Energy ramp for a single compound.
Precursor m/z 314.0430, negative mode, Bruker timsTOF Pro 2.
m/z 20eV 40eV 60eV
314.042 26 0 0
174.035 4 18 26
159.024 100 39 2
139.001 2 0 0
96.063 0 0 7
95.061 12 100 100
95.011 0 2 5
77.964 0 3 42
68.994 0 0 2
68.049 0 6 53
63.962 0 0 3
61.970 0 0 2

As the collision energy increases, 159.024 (C5H7N2O2S-) gives way to 95.061 (C5H7N2-) as the dominant ion.
1. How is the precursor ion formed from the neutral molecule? [M-H]-
2. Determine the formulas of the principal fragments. 159.024 C5H7N2O2S-; 95.061 C5H7N2-; 77.964 NO2S-
3. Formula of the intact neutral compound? C9H12F3N3O4S
4. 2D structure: Cc1cnn(C)c1S(=O)(=O)NC(CC(F)(F)F)C(=O)O
